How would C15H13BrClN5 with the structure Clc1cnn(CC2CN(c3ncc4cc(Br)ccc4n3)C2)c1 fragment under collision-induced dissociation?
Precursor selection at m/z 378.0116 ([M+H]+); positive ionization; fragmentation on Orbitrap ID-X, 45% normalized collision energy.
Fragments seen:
ABUNDANT, > 30 %: 235.9817 [C9H7BrN3+], 276.0130 [C12H11BrN3+]. LESS ABUNDANT, 5–30 %: 155.0369 [C7H8ClN2+]. LOW ABUNDANCE, ≤ 5 %: 378.0110 [C15H14BrClN5+], 115.0056 [C4H4ClN2+], 224.9658.
